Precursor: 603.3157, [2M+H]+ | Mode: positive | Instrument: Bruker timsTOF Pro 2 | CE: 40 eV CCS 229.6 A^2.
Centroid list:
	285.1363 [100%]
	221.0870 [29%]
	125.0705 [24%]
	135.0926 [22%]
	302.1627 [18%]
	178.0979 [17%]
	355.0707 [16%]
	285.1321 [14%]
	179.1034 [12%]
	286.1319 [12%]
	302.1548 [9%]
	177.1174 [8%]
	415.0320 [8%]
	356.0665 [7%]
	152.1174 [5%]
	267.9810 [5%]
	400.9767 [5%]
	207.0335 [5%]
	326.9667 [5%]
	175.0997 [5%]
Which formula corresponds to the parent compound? C15H19N5O2. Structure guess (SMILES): Cn1cc(C(N)=O)cc1C(=O)N1CCCCC1c1cc[nH]n1.
